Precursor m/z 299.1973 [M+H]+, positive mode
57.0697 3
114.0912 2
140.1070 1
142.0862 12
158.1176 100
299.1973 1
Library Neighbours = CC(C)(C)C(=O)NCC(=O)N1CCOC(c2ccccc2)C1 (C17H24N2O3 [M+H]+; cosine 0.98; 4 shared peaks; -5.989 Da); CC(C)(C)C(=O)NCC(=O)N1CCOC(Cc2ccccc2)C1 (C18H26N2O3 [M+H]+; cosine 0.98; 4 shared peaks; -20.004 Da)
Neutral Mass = 298.1893
Formula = C15H26N2O4
Precursor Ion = C15H27N2O4+
Fragments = 158.1176 C8H16NO2+, 142.0862 C7H12NO2+, 57.0697 C4H9+
Smiles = CC(C)(C)C(=O)NCC(=O)N1CCC(CCC(=O)O)CC1
Instrument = Orbitrap ID-X
Collision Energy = 20% (normalized)
